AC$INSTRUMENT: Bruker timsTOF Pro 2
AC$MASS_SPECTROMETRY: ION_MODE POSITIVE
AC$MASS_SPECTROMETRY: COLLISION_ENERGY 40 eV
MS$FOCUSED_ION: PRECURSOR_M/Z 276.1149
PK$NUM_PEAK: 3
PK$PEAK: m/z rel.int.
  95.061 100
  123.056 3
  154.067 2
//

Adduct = [M+H]+
Formula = C14H14FN3O2
Smiles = c1cc(F)cc2c1OCCN2C(=O)Cc1ccn(C)n1
